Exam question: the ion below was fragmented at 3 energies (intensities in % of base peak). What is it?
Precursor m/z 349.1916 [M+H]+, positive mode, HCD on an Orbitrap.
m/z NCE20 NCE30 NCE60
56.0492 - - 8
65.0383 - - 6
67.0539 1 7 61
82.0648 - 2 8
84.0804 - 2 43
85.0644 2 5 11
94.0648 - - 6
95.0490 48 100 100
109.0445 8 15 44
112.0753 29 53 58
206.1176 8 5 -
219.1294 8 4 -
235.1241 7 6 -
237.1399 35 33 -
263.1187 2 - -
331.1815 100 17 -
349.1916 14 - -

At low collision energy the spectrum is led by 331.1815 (C19H24FN2O2+); at high energy, 95.0490 (C6H7O+) takes over.
Fragments: 331.1815 C19H24FN2O2+, 237.1399 C13H18FN2O+, 112.0753 C6H10NO+, 109.0445 C7H6F+, 95.0490 C6H7O+, 85.0644 C5H9O+, 84.0804 C5H10N+, 67.0539 C5H7+
Formula: C19H25FN2O3
Smiles: O=C(NCc1ccc(F)cc1)C1CCN(C(=O)C2(O)CCCC2)CC1
